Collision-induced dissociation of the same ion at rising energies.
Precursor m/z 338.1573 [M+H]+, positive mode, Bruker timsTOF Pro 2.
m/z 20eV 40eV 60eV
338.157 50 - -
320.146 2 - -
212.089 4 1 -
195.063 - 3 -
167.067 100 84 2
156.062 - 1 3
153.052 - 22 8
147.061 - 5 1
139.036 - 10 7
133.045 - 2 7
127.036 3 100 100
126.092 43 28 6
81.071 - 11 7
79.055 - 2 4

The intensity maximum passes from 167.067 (C10H9F2+) at low energy to 127.036 (C7H5F2+) at high energy.
Q: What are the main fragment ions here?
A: 167.067 C10H9F2+, 153.052 C9H7F2+, 127.036 C7H5F2+, 126.092 C7H12NO+, 81.071 C6H9+
Q: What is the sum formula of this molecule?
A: C18H21F2NO3
Q: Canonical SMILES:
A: O=C(O)C1CCC(NC(=O)C2(c3c(F)cccc3F)CCC2)CC1
